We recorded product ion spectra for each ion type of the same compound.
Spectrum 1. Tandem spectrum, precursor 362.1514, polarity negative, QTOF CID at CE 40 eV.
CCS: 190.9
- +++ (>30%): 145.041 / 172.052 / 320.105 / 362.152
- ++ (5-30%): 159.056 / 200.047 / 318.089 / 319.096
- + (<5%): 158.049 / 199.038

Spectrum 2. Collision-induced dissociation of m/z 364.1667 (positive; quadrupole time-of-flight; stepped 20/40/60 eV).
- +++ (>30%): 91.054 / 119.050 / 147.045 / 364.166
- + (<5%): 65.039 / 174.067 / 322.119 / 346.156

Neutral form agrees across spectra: 363.1587 from 362.1514 as [M-H]-, 363.1594 from 364.1667 as [M+H]+.
{"formula": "C21H21N3O3", "fragments": "from the [M+H]+ precursor, 147.045 C9H7O2+; 119.050 C8H7O+; 91.054 C7H7+", "smiles": "CC(C)N(Cc1nc2ccccc2c(=O)[nH]1)C(=O)c1ccc2c(c1)COC2", "name": "N-[(4-oxo-3,4-dihydroquinazolin-2-yl)methyl]-N-(propan-2-yl)-1,3-dihydro-2-benzofuran-5-carboxamide"}
